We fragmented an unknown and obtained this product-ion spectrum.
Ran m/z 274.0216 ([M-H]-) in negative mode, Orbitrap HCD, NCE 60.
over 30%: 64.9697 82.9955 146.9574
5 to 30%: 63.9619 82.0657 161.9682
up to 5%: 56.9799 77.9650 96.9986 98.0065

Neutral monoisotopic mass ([M-H]-): 274.0216 + 1.0073 = 275.0289 Da
Entry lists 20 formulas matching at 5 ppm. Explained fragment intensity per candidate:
C8H7F2N5O2S +0.1 ppm, 79%
C10H13NO4S2 +1.0 ppm, 100%
C9H11FN3O2PS -1.8 ppm, 82%
C7H14FNO5S2 -3.1 ppm, 100%
C7H11F2NO6S +5.0 ppm, 100%
Rather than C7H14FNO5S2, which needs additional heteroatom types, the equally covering C10H13NO4S2 is selected (+1.0 ppm, RDBE 5).
Interpretation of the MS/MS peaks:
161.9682 C4H4NO2S2-, loss of C6H8O2
146.9574 C4H3O2S2-, loss of C6H9NO2
82.9955 C4H3S-, loss of C6H9NO4S
82.0657 C5H8N-, loss of C5H4O4S2
77.9650 NO2S-, loss of C10H12O2S
64.9697 HO2S-, loss of C10H11NO2S
63.9619 O2S-, loss of C10H12NO2S
Fragment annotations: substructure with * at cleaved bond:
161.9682 *N(*)S(=O)(=O)c1ccsc1
146.9574 *S(=O)(=O)c1ccsc1
82.9955 *c1ccsc1
82.0657 *C1CCN(*)CC1
The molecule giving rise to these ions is O=C(O)C1CCN(S(=O)(=O)c2ccsc2)CC1 (C10H13NO4S2).
